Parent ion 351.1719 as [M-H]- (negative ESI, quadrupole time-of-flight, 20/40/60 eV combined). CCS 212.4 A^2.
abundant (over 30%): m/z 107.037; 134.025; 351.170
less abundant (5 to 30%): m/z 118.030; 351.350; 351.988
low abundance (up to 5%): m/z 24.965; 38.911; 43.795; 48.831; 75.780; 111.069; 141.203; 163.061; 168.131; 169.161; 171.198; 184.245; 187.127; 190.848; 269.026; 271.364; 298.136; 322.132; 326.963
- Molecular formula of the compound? C21H24N2O3
- Predicted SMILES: CCOc1ccc(NC(=O)CNC(=O)c2ccc(C3CCC3)cc2)cc1
